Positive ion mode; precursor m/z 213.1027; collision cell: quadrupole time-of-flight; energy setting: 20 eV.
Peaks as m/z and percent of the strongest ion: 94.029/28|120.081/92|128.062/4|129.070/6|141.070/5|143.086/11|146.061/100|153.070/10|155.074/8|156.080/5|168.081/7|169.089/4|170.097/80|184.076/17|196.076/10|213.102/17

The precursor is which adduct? [M+H-CH3OH]+. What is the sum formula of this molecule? C14H16N2O2. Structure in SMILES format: COCc1cccc(CNC(=O)c2ccc[nH]2)c1.
